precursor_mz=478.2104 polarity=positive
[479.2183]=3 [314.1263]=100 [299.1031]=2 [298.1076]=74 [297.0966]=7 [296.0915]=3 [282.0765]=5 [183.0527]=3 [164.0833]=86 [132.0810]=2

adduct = [M]+
formula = C27H30N2O6
fragments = 314.1263 C17H18N2O4+, 298.1076 C17H16NO4+, 282.0765 C16H12NO4+, 164.0833 C10H12O2+
smiles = COc1ccc(CCNC(=O)COc2coc(CN3c4ccccc4CC3C)cc2=O)cc1OC
instrument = Orbitrap ID-X
collision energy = 20% (normalized)
